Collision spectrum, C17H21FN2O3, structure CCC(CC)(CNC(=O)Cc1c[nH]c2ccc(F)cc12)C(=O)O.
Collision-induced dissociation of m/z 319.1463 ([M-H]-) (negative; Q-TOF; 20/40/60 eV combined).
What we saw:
126.035; 6 (C9H4N-) / 144.103; 71 (C7H14NO2-) / 146.041; 11 (C9H5FN-) / 148.056; 9 (C9H7FN-) / 174.036; 22 (C10H5FNO-) / 191.063; 18 (C10H8FN2O-) / 319.147; 100 (C17H20FN2O3-)
